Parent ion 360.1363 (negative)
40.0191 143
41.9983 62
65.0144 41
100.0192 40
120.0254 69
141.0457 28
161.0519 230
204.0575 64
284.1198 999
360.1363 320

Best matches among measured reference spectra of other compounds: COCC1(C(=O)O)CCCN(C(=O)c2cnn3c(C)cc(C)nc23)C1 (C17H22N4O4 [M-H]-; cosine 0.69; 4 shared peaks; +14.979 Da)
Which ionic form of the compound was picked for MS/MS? [M-H]-
Formula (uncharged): C18H20FN3O4
Which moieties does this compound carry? carboxylic acid; amide; methoxy; benzene ring; piperidine; pyrazole; aryl fluoride
Structure, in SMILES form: COCC1(C(=O)O)CCN(C(=O)c2cc(-c3ccc(F)cc3)n[nH]2)CC1
Instrument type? Orbitrap ID-X, MSn scans merged into one pseudo-MS2
Collision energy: NCE 20/30/40/60 merged
